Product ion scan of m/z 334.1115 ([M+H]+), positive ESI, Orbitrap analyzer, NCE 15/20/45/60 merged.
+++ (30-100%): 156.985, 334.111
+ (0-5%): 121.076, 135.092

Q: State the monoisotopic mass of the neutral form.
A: 333.1044
Q: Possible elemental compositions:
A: C17H17ClFN3O (-0.6 ppm), C20H16ClN3 (+2.8 ppm), C15H21F2NOS2 (+2.9 ppm), C12H17ClF5N3 (+3.3 ppm); 30 CHNOPSFCl formulas within 5 ppm
Q: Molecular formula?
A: C17H17ClFN3O
Q: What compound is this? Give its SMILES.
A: Cc1ccncc1N1CCN(C(=O)c2cc(Cl)ccc2F)CC1
